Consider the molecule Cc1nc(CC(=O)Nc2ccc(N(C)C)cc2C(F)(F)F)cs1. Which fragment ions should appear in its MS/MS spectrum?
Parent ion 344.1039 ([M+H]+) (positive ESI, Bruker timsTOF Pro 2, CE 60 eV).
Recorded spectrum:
m/z	intensity	Annotation
70.995	956
72.991	56
112.022	1000	C5H6NS+
114.018	60
119.061	23
133.077	29
140.017	26	C6H6NOS+
142.047	89	C7H6F2N+
169.060	34
170.065	226
175.049	31
176.072	20
183.074	25
184.081	50
185.089	177	C9H11F2N2+
189.063	46	C8H8F3N2+
190.072	236
203.080	78	C9H10F3N2+
204.087	39
Ion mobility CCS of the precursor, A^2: 177.4
